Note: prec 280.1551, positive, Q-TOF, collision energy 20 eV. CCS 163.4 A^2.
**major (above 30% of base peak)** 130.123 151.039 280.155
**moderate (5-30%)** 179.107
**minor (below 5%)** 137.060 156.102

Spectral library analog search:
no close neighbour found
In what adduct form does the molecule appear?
[M+H]+
What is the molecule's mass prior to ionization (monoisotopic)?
279.1471
Deduce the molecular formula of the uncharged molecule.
C15H21NO4
Formula, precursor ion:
C15H22NO4+
Compound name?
5-methoxy-2-[(5S)-2,2,5-trimethylmorpholine-4-carbonyl]phenol
Resolved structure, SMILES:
COc1ccc(C(=O)N2CC(C)(C)OCC2C)c(O)c1
